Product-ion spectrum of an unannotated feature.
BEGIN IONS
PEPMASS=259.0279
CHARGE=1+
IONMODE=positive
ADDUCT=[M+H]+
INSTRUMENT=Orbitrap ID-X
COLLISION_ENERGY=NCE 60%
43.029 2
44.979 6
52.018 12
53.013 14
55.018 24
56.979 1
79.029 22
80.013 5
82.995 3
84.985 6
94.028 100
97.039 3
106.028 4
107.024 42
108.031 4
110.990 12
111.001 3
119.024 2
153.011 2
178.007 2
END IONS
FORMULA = C11H6N4O2S
SMILES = c1coc(-c2nn3c(-c4ccco4)nnc3s2)c1
